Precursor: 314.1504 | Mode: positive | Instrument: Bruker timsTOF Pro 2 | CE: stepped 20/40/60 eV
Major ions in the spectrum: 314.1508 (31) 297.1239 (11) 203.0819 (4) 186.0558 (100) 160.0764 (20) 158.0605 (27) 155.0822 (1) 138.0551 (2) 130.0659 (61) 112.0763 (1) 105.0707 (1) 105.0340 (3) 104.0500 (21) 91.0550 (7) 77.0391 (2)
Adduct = [M+H]+
Formula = C17H19N3O3
Smiles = Cc1nc(-c2ccccc2)oc1C(=O)NC1CCC(C(N)=O)C1
